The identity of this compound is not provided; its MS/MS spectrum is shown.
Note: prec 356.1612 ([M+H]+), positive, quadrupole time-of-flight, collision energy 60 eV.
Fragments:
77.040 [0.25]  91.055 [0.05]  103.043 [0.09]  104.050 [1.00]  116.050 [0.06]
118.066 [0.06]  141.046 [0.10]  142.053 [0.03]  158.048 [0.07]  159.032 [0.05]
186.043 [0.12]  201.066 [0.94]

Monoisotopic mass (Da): 355.1532. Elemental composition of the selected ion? C19H22N3O4+. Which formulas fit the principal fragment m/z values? 201.066 C11H9N2O2+, 186.043 C10H6N2O2+, 158.048 C9H6N2O+, 141.046 C9H5N2+, 116.050 C8H6N+, 104.050 C7H6N+, 103.043 C7H5N+, 77.040 C6H5+. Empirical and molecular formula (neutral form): C19H21N3O4. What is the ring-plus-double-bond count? 11. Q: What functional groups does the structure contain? carboxylic acid; amide; methoxy; benzene ring; piperidine; pyrazole. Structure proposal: n1c(C(=O)N2CCC3(CC2)CC3C(=O)O)c(OC)cn1-c1ccccc1.
